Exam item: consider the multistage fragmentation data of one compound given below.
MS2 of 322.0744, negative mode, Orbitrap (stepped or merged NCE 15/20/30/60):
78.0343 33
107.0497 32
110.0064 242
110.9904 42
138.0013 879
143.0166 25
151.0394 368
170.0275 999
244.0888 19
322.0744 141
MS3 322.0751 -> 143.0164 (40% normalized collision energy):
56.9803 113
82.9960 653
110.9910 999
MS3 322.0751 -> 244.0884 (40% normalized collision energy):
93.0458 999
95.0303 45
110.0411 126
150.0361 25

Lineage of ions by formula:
C15H16NO5S- -(C9H9NO3)-> C6H7O2S-
ADDUCT	[M-H]-
FORMULA	C15H17NO5S
SMILES	COC(=O)c1cc(C)sc1NC(=O)C1CC=CCC1C(=O)O
NAME	6-{[3-(methoxycarbonyl)-5-methylthiophen-2-yl]carbamoyl}cyclohex-3-ene-1-carboxylic acid
